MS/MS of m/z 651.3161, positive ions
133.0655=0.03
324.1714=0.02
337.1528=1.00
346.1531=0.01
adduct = [2M+Na]+
neutral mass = 314.1630
formula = C18H22N2O3
smiles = CC(C)OCC1CN(C(=O)c2ccc3ccccc3n2)CCO1
name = 2-{2-[(propan-2-yloxy)methyl]morpholine-4-carbonyl}quinoline
instrument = Bruker timsTOF Pro 2
collision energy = 20/40/60 eV combined
ccs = 259.2
